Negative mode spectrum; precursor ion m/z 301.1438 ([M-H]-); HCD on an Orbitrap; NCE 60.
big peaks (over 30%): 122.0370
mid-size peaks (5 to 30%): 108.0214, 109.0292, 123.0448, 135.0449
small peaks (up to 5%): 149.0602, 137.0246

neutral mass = 302.1518
formula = C18H22O4
rdbe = 8
class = Lignans, neolignans and related compounds / Dibenzylbutane lignans
np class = Shikimates and Phenylpropanoids / Lignans
groups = phenol, benzene ring
smiles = c1cc(O)c(O)cc1CC(C)C(C)Cc1ccc(O)c(O)c1
name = Masoprocol
